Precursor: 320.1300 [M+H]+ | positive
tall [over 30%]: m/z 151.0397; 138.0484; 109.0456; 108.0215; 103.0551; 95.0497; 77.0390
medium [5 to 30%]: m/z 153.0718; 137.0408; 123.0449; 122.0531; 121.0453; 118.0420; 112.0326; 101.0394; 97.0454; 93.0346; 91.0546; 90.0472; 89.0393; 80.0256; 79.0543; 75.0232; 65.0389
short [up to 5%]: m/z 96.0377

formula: C17H18FNO4
fragments: 138.0484 C8H7FO+; 109.0456 C7H6F+; 77.0390 C6H5+
rdbe: 9
smiles: COc1ccc(C(=O)NCCc2ccc(OC)c(F)c2)c(O)c1
instrument: Bruker timsTOF Pro 2
collision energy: 60 eV
ccs: 173.7
